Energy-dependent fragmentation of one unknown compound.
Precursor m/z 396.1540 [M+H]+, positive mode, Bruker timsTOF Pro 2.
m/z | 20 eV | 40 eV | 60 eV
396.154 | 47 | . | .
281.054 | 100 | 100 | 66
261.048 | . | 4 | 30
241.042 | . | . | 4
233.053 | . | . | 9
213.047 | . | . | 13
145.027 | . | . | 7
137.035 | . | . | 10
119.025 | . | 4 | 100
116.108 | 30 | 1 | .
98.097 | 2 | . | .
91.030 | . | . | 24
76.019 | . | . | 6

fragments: 281.054 C13H8F3N2O2+, 116.108 C6H14NO+
formula: C19H20F3N3O3
smiles: CN(CC1CC(O)C1)C(=O)Nc1ccc(Oc2ccc(C(F)(F)F)cc2)nc1
name: 3-methyl-3-{[(1s,3s)-3-hydroxycyclobutyl]methyl}-1-{6-[4-(trifluoromethyl)phenoxy]pyridin-3-yl}urea
